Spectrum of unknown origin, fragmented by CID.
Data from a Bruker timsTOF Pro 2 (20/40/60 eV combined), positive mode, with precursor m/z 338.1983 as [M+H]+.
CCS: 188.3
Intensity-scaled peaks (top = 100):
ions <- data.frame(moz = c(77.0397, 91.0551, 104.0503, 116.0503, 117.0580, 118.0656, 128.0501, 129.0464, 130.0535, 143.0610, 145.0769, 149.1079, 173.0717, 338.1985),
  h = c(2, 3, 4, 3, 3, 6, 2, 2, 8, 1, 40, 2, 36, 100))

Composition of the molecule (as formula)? C19H23N5O. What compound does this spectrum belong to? 3-(dimethylamino)-5-{4-[(1H-imidazol-2-yl)methyl]piperidine-1-carbonyl}benzonitrile. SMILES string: CN(C)c1cc(C#N)cc(C(=O)N2CCC(Cc3ncc[nH]3)CC2)c1.
